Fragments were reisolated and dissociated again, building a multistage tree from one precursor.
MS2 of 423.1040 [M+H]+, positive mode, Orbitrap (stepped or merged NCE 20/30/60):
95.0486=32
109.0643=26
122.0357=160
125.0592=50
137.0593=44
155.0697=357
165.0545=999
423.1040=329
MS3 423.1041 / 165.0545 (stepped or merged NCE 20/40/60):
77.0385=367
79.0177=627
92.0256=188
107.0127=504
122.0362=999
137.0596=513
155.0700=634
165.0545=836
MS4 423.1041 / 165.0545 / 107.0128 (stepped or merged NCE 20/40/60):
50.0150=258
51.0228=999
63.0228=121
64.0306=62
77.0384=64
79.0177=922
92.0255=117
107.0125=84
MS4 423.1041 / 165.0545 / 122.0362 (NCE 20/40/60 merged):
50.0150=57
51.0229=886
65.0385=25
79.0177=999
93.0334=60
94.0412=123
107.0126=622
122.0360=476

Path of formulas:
C19H23N2O5S2+, minus C10H14N2O2S2 gives C9H9O3+, minus C3H6O gives C6H3O2+
C19H23N2O5S2+, minus C10H14N2O2S2 gives C9H9O3+, minus C2H3O gives C7H6O2+
FORMULA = C19H22N2O5S2
SMILES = O=S(=O)(NC1CC2CC1CN2C(=O)c1cc(OC)cc(OC)c1)c1cccs1
